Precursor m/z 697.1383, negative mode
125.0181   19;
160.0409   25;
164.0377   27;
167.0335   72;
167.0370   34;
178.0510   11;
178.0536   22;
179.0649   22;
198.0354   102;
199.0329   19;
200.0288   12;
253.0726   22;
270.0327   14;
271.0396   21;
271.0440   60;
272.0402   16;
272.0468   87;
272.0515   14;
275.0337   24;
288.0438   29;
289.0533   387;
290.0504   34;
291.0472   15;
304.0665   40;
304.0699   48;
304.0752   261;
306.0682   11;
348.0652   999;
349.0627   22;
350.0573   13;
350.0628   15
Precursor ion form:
[2M-H]-
Formula:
C17H16ClNO5
Elemental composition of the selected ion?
C34H31Cl2N2O10-
Structure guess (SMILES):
COc1ccc(O)c(C(=O)N(CC(=O)O)Cc2ccc(Cl)cc2)c1
Instrument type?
Bruker timsTOF Pro 2
CE:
20/40/60 eV combined
Collision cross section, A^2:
255.2
